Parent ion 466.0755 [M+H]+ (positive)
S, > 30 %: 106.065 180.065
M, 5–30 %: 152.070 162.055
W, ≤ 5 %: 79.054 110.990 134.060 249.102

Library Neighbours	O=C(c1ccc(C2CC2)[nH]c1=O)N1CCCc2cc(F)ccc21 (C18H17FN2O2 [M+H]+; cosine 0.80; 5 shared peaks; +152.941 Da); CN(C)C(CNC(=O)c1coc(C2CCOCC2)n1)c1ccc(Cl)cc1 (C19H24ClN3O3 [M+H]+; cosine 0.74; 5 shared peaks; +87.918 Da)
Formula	C23H20BrN3O3
Fragments	162.055 C9H8NO2+; 106.065 C7H8N+; 79.054 C6H7+
Smiles	O=C(NCc1ccc(NC(=O)c2cc3c([nH]c2=O)CCC3)cc1)c1ccc(Br)cc1
Instrument	Orbitrap ID-X
Collision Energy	60% (normalized)
